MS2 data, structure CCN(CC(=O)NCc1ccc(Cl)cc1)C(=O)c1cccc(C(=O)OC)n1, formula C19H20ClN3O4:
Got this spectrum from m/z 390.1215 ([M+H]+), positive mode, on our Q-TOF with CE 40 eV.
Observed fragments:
122.0237 3 C6H4NO2+
125.0155 4 C7H6Cl+
136.0397 100 C7H6NO2+
164.0347 52 C8H6NO3+
182.0454 2
221.0927 88 C11H13N2O3+
CCS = 192.5
